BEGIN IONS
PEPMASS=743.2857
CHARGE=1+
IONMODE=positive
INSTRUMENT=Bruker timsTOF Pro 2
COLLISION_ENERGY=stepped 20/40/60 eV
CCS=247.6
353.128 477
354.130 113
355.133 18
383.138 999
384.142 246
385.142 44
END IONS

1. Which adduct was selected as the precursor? [2M+Na]+
2. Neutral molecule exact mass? 360.1485
3. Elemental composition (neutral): C19H21FN2O4
4. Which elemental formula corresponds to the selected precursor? C38H42F2N4NaO8+
